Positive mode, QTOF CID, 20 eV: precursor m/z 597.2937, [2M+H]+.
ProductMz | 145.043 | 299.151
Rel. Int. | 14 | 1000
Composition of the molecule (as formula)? C16H18N4O2. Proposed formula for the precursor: C32H37N8O4+. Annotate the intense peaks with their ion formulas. 299.151 C16H19N4O2+. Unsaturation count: 10.
